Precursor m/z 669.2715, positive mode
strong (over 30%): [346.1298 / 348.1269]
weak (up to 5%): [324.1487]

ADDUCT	[2M+Na]+
NEUTRAL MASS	323.1401
FORMULA	C16H22ClN3O2
INSTRUMENT	Bruker timsTOF Pro 2
COLLISION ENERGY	20 eV
CCS	250.9
